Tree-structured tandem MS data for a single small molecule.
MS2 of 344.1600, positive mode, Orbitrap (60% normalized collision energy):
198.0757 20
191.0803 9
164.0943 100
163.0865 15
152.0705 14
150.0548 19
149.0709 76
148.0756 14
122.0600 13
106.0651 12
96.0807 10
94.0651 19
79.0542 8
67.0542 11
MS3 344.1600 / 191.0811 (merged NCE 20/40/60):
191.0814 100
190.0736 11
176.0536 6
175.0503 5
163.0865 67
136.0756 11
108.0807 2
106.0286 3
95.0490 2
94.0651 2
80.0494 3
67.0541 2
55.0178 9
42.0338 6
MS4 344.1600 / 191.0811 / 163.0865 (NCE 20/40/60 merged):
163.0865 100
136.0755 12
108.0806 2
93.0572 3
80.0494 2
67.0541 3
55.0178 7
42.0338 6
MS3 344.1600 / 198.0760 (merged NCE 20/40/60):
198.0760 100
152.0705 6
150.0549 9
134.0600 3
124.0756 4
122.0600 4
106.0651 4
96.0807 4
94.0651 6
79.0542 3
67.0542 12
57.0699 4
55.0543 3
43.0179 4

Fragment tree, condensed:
C18H22N3O4+, minus C8H11NO2 gives C10H11N2O2+, minus CO gives C9H11N2O+
How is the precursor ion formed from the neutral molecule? [M+H]+
Determine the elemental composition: C18H21N3O4
Annotation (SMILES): c12cc(NC(=O)c3coc(C4CCOCC4)n3)ccc1OCCN2C
